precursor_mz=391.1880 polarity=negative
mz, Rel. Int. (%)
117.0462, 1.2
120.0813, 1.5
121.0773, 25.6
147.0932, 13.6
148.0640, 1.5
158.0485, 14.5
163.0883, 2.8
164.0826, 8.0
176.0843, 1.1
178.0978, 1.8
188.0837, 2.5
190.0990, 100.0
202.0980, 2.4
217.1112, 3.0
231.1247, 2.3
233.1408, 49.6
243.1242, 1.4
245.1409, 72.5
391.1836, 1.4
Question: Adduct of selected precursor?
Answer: [M-H]-
Question: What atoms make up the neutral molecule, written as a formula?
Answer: C21H24N6O2
Question: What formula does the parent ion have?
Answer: C21H23N6O2-
Question: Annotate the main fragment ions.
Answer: 245.1409 C13H17N4O-, 233.1408 C12H17N4O-, 190.0990 C10H12N3O-
Question: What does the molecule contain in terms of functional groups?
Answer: amide; tertiary amine; benzene ring; piperazine; pyrazole
Question: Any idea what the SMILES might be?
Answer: O=C(c1[nH]nc2c1CCCC2)N1CCN(Cc2nc(-c3ccccc3)no2)CC1
Question: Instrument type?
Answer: Bruker timsTOF Pro 2
Question: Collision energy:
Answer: 40 eV
Question: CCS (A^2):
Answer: 211.1
